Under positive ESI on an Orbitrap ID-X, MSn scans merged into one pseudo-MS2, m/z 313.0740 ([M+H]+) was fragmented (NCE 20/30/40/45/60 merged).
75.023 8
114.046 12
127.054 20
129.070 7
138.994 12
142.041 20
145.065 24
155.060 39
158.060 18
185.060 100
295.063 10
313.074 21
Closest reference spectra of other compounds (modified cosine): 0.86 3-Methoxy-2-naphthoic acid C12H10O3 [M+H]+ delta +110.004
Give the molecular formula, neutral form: C17H13ClN2O2
Precursor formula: C17H14ClN2O2+
Which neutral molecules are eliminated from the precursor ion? H2O (water) to 295.063
IHD? 12
What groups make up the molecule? amide; methoxy; benzene ring; pyridine; aryl chloride
Structure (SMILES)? COc1cc2ccccc2cc1C(=O)Nc1ccc(Cl)cn1
